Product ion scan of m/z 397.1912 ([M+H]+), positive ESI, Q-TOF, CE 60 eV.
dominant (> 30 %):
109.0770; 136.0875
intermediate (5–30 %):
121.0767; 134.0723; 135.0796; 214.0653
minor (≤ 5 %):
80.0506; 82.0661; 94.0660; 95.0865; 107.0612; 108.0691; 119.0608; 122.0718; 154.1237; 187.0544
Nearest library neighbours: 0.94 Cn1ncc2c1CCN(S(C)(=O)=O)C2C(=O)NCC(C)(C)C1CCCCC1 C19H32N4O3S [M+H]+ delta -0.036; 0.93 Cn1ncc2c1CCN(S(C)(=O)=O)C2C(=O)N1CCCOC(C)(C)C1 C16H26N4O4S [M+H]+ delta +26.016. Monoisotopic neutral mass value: 396.1831. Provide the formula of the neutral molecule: C18H28N4O4S. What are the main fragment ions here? 136.0875 C7H10N3+, 134.0723 C7H8N3+, 109.0770 C6H9N2+. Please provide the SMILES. Cn1ncc2c1CCN(S(C)(=O)=O)C2C(=O)N1CCOCC2(CCCC2)C1.
